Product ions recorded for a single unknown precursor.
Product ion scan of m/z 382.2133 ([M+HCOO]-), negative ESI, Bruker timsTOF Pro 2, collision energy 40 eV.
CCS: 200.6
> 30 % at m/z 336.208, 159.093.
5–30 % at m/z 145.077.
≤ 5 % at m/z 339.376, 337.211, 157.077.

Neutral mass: 337.2154
What's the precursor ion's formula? C22H28N3O3-
Q: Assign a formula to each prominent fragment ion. 336.208 C21H26N3O-; 159.093 C10H11N2-; 157.077 C10H9N2-; 145.077 C9H9N2-
Looking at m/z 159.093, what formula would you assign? C10H11N2-
Loss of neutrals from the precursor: CH2O2 (formic acid from the adduct) to 336.208
Assigned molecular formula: C21H27N3O
Rings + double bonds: 10
functional_groups: amide, benzene ring, imidazole
Compound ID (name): N-(adamantan-1-yl)-2-(5,6-dimethyl-1H-1,3-benzodiazol-1-yl)acetamide
Give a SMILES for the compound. Cc1cc2ncn(CC(=O)NC34CC5CC(CC(C5)C3)C4)c2cc1C
